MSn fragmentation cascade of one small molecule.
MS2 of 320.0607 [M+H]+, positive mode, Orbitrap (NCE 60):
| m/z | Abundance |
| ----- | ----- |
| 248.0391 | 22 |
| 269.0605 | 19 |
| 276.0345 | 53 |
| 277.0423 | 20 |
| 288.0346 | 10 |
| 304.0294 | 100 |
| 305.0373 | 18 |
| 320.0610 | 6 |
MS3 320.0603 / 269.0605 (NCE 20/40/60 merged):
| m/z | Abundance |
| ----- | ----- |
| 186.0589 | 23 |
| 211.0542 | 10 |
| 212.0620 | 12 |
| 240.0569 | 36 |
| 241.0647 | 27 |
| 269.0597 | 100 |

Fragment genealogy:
C15H12ClFN3O2+, minus CH4Cl gives C14H8FN3O2+
Q: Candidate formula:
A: C15H11ClFN3O2
Q: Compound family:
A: Organoheterocyclic compounds > Diazanaphthalenes > Benzodiazines
Q: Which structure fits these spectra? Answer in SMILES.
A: COc1cc2ncnc(Nc3ccc(F)c(Cl)c3)c2cc1O
